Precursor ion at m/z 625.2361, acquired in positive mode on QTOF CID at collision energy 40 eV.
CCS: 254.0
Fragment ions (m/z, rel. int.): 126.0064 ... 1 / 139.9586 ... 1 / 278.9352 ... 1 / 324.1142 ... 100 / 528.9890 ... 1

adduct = [2M+Na]+
formula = C16H19N3OS
smiles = Cc1csc(N(C(=O)c2cccc(N(C)C)c2)C2CC2)n1
name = N-cyclopropyl-3-(dimethylamino)-N-(4-methyl-1,3-thiazol-2-yl)benzamide
